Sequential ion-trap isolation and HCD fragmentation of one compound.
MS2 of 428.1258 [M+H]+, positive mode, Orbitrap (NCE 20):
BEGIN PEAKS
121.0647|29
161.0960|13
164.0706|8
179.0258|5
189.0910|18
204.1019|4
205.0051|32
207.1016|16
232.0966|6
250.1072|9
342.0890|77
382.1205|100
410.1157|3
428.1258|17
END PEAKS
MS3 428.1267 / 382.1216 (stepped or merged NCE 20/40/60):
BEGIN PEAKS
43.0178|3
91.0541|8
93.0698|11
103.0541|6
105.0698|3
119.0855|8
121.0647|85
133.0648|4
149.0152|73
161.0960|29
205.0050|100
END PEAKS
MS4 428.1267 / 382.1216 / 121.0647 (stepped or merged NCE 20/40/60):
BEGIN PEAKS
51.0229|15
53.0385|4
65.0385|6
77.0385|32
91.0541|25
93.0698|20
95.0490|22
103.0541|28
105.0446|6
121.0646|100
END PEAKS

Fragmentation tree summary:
C23H23ClNO5+, minus CH2O2 gives C22H21ClNO3+, minus C14H12ClNO2 gives C8H9O+
Question: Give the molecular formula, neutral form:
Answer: C23H22ClNO5
Question: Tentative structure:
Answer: CC(C)(Oc1ccc(CCNC(=O)c2ccc(-c3ccc(Cl)cc3)o2)cc1)C(=O)O
